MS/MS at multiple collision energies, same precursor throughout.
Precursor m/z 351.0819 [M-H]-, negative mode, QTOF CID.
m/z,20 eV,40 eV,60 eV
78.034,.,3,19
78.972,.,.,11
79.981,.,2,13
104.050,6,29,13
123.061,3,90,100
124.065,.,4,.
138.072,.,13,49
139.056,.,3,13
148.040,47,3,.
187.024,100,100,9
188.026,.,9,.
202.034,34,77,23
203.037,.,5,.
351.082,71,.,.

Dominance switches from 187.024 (C8H8FO2S-) to 123.061 (C8H8F-) across the collision energy range.
- Give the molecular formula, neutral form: C16H17FN2O4S
- Structure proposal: Cc1cc(S(=O)(=O)NC(Cc2ccncc2)C(=O)O)cc(C)c1F
